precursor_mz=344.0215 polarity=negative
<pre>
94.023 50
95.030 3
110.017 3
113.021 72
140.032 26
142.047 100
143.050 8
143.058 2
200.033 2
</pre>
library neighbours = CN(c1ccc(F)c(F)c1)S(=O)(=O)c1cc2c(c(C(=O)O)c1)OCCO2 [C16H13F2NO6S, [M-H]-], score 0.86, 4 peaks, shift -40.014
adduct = [M-H]-
formula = C14H10F3NO4S
smiles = CN(c1ccc(F)c(F)c1)S(=O)(=O)c1cc(C(=O)O)ccc1F
instrument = Bruker timsTOF Pro 2
collision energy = 60 eV
ccs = 170.4
